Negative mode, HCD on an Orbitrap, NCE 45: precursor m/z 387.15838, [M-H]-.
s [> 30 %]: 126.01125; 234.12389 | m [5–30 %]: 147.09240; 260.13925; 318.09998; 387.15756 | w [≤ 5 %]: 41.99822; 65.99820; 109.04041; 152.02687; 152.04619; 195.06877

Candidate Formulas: C18H29FN2O2S2 (+0.5 ppm), C21H20N6O2 (+2.3 ppm), C20H25ClN4O2 (-2.4 ppm), C18H24ClF3N4 (+3.9 ppm), C13H25ClN10S (-4.2 ppm); 60 CHNOPSFCl formulas within 5 ppm
Formula: C20H25ClN4O2
Fragments: 318.09998 C16H17ClN3O2-, 260.13925 C14H18N3O2-, 234.12389 C12H16N3O2-, 195.06877 C10H12ClN2-, 147.09240 C9H11N2-, 126.01125 C6H5ClN-, 109.04041 C5H5N2O-, 41.99822 CNO-
Class: Organoheterocyclic compounds > Diazinanes > Piperazines
Smiles: O=c1cc(N2CCN(c3cccc(Cl)c3)CC2)[nH]c(=O)n1C1CCCCC1
